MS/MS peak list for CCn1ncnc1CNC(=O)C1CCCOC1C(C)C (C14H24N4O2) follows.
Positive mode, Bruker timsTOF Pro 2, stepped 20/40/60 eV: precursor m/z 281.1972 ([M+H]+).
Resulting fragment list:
large: m/z 281.1980 263.1874 155.1077 127.1123 127.0985 110.0719
medium: m/z 209.1402 109.1019 98.0719 82.0407 71.0495
small: m/z 137.0966
Collision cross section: 169.2
